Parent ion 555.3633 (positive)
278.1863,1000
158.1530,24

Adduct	[2M+H]+
Formula	C15H23N3O2
Fragments	278.1863 C15H24N3O2+
Smiles	COCCN(C(=O)Nc1cccnc1)C1CCCC1C
Name	3-(2-methoxyethyl)-3-(2-methylcyclopentyl)-1-(pyridin-3-yl)urea
Instrument	Bruker timsTOF Pro 2
Collision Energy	20 eV
